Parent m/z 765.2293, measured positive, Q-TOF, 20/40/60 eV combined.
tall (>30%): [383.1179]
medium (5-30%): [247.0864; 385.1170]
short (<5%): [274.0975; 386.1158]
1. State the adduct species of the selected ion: [2M+H]+
2. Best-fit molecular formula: C19H18N4O3S
3. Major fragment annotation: 274.0975 C17H12N3O+
4. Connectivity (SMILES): c12ccncc1c(C(=O)N1CCc3ccc(S(=O)(=O)N(C)C)cc31)ccn2
5. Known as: N,N-dimethyl-1-(1,6-naphthyridine-4-carbonyl)-2,3-dihydro-1H-indole-6-sulfonamide
